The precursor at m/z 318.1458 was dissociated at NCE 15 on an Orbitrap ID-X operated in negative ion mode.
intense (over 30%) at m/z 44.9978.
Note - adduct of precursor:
[M+HCOO]-
Top-ranked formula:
C15H19N3O2
Proposed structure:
CCc1nn(C)cc1C(=O)NCc1ccc(CO)cc1
